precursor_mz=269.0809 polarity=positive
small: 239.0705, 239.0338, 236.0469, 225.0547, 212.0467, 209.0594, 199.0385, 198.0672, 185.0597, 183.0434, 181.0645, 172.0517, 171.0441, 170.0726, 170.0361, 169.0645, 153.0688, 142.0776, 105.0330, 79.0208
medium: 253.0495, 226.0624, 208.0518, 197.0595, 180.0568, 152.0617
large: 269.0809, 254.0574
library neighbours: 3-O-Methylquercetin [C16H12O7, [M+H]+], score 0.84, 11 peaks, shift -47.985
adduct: [M+H]+
neutral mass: 268.0736
formula: C16H12O4
precursor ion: C16H13O4+
fragments: 254.0574 C15H10O4+; 226.0624 C14H10O3+; 180.0568 C13H8O+
neutral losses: CH3 (a methyl radical) to 254.0574
class: Benzenoids / Anthracenes
np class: Polyketides; Polycyclic aromatic polyketides; Anthraquinones and anthrones
name: Rubiadin 1-methyl ether
smiles: COc1c(C)c(O)cc2c1C(=O)c1ccccc1C2=O
instrument: Orbitrap ID-X
collision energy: stepped or merged NCE 20/45/60
